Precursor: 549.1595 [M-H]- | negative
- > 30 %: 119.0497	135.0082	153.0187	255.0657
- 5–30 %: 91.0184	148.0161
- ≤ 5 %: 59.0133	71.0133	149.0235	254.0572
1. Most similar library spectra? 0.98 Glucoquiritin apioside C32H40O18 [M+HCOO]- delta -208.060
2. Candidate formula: C26H30O13
3. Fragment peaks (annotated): 255.0657 C15H11O4-; 254.0572 C15H10O4-; 153.0187 C7H5O4-; 135.0082 C7H3O3-; 119.0497 C8H7O-; 91.0184 C6H3O-
4. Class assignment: Flavonoids
5. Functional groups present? ketone; phenol; alcohol; glycoside; benzene ring
6. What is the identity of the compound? Isoliquiritin apioside
7. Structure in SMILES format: O=C(C=Cc1ccc(OC2OC(CO)C(O)C(O)C2OC2OCC(O)(CO)C2O)cc1)c1ccc(O)cc1O
8. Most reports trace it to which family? Fabaceae
9. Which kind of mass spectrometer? Orbitrap ID-X
10. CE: NCE 60%
